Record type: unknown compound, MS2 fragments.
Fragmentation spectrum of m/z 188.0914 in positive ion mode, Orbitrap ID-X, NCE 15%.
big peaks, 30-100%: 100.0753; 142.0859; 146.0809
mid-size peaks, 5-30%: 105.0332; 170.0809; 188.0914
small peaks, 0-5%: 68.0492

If [M+H]+ is correct, the neutral compound is 188.0914 - 1.0073 = 187.0841 Da.
Unique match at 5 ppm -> C8H13NO4 (-1.8 ppm, RDBE = 3)
Peak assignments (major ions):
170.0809 C8H12NO3+, loss of water (H2O)
146.0809 C6H12NO3+, loss of ketene (C2H2O)
142.0859 C7H12NO2+, loss of formic acid (or H2O + CO) (CH2O2)
100.0753 C5H10NO+, loss of C3H4O3
68.0492 C4H6N+, loss of C4H8O4
The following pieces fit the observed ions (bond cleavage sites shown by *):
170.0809 *C(=O)C1CC(OC)CN1C(C)=O
146.0809 *N1CC(OC)CC1C(=O)O
142.0859 *C1CC(OC)CN1C(C)=O
100.0753 *C1CC(OC)CN1*
Conclusion: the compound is COC1CC(C(=O)O)N(C(C)=O)C1, formula C8H13NO4.
